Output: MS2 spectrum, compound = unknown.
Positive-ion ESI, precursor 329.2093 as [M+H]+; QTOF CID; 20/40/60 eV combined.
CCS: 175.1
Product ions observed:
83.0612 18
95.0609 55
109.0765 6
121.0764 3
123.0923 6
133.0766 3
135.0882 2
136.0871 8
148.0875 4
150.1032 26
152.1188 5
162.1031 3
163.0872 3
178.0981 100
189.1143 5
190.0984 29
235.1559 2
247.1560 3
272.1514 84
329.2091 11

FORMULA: C17H24N6O
SMILES: Cc1c[nH]nc1CNC1CCC(=O)N(C2CC2)C1c1nccn1C
